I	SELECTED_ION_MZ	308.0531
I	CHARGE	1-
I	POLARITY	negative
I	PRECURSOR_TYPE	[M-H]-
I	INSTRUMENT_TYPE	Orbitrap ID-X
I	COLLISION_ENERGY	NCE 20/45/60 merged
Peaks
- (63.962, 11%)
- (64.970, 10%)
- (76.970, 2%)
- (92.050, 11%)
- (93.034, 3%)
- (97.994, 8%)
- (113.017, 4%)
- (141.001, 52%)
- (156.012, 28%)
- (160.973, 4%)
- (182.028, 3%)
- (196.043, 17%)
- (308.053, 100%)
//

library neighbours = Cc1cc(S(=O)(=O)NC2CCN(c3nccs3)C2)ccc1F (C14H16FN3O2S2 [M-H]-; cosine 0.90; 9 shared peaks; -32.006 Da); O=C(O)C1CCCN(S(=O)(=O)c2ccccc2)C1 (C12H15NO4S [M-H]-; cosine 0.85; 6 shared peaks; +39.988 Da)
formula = C13H15N3O2S2
smiles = O=S(=O)(NC1CCN(c2nccs2)C1)c1ccccc1
